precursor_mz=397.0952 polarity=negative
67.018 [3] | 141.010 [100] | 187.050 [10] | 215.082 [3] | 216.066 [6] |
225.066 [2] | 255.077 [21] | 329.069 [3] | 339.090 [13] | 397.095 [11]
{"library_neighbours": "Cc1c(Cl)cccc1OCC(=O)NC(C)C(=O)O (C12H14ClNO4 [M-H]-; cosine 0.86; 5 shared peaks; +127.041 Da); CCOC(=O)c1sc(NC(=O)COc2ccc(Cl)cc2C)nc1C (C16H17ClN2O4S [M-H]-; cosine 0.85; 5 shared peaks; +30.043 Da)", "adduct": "[M-H]-", "neutral_mass": "398.1033", "formula": "C21H19ClN2O4", "fragments": "339.090 C19H16ClN2O2-; 255.077 C14H11N2O3-; 187.050 C10H7N2O2-; 141.010 C7H6ClO-; 67.018 C4H3O-", "rdbe": "13", "smiles": "Cc1ccc(NC(=O)c2ccco2)cc1NC(=O)COc1ccc(Cl)cc1C", "instrument": "Orbitrap ID-X", "collision_energy": "NCE 30"}
